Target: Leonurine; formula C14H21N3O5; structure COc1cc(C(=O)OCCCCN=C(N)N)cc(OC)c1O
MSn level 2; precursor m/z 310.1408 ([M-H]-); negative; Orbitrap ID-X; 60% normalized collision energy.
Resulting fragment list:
peakList = [
    (95.013, 100),
    (123.008, 31),
    (137.024, 31, "C7H5O3-"),
    (139.003, 60),
    (166.998, 16)
]
